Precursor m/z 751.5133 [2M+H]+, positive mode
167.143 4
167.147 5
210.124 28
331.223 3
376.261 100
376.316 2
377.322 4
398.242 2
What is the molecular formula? C21H33N3O3
In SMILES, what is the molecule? CCCN(C(=O)c1cn2c(n1)COCC2)C1CC(OCC)C12CCCCC2
Instrument: Bruker timsTOF Pro 2
CE: 40 eV
CCS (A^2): 269.9
